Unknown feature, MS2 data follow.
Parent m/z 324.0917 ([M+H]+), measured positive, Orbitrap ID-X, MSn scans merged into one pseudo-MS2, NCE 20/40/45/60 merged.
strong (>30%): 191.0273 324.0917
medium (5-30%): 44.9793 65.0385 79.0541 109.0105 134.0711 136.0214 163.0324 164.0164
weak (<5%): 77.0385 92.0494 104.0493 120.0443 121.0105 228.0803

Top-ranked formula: C16H13N5OS. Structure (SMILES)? Cc1cn2nc(C(=O)Nc3nc4c(C)cccc4s3)ccc2n1.
